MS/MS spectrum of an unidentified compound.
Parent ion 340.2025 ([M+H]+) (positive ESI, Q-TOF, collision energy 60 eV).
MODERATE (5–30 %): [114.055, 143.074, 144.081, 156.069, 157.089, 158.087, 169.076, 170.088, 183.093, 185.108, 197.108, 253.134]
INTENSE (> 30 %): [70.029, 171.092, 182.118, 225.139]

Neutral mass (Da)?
339.1947
Determine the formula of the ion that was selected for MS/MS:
C20H26N3O2+
Assigned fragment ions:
225.139 C15H17N2+; 185.108 C12H13N2+; 183.093 C12H11N2+; 182.118 C10H16NO2+; 171.092 C11H11N2+; 156.069 C10H8N2+; 114.055 C5H8NO2+; 70.029 C3H4NO+
m/z 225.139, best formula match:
C15H17N2+
Seeing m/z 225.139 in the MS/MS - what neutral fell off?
C5H9NO2
Molecular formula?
C20H25N3O2
What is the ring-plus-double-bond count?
10
Q: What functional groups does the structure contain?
amide, aniline nitrogen, benzene ring, pyridine, piperidine, morpholine
Structure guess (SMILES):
Cc1ccc2nccc(N3CCC(C(=O)N4CCOCC4)CC3)c2c1
Exam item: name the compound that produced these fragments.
6-methyl-4-[4-(morpholine-4-carbonyl)piperidin-1-yl]quinoline
